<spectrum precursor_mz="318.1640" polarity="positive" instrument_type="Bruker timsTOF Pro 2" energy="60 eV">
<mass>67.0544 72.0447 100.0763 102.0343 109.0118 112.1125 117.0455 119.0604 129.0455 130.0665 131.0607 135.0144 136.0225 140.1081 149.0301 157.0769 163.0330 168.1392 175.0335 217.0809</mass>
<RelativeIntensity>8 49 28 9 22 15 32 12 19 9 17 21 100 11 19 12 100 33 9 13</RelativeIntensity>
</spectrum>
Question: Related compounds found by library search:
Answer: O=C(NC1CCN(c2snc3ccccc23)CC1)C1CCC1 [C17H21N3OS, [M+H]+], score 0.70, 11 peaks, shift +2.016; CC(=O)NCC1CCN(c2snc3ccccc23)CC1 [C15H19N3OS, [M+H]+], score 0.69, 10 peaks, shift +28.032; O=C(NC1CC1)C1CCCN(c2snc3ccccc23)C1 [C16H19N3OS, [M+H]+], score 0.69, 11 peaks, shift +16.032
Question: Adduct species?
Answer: [M+H]+
Question: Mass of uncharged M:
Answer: 317.1562
Question: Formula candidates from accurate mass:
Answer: C17H23N3OS (+1.7 ppm), C16H28ClNOS (-4.1 ppm), C8H22F2N7O2P (+8.4 ppm); 30 CHNOPSFCl formulas within 10 ppm
Question: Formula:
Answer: C17H23N3OS
Question: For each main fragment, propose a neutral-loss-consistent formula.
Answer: 163.0330 C8H7N2S+, 136.0225 C7H6NS+, 72.0447 C3H6NO+
Question: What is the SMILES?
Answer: C1CC(C(=O)N(CC)CC)CCN1c1snc2ccccc12
